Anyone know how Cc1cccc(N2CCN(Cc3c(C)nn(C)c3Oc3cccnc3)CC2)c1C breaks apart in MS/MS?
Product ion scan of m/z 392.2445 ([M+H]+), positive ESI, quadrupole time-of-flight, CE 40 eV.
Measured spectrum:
s 30-100%: 202.0988 [C11H12N3O+]
m 5-30%: 130.0657 [C9H8N+]	131.0736 [C9H9N+]	159.0678	175.0872 [C10H11N2O+]
w 0-5%: 145.0770 [C9H9N2+]	158.0609	161.0715 [C9H9N2O+]	187.0748 [C10H9N3O+]
CCS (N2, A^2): 198.5
